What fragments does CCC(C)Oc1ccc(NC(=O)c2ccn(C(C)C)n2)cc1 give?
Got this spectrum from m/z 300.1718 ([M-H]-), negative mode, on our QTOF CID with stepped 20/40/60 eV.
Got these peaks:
82.0669 8
107.0376 7
199.0391 8
243.1003 100
Collision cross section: 193.7
